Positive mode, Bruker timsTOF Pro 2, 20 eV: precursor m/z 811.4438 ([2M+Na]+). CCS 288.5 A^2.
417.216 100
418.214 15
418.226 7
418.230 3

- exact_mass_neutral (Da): 394.2256
- Candidate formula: C24H30N2O3
